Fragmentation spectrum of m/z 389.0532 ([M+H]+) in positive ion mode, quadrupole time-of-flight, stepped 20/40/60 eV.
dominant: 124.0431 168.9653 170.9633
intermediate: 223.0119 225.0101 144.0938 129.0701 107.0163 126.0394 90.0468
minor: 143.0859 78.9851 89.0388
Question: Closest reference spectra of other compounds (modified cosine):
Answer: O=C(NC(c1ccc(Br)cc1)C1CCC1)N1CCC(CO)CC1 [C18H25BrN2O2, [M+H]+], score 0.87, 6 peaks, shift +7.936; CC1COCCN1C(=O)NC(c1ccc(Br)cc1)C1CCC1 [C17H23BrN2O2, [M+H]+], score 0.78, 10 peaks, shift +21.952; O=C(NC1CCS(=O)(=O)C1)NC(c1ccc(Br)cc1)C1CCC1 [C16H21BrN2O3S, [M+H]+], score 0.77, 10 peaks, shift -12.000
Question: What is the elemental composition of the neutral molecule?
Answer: C15H21BrN2O3S
Question: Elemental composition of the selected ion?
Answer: C15H22BrN2O3S+
Question: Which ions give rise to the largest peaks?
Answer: 223.0119 C11H12Br+, 168.9653 C7H6Br+, 144.0938 C11H12+, 124.0431 C3H10NO2S+, 107.0163 C3H7O2S+
Question: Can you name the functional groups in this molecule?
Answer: sulfone; urea; benzene ring; aryl bromide
Question: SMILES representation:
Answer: CS(=O)(=O)CCNC(=O)NC(c1ccc(Br)cc1)C1CCC1
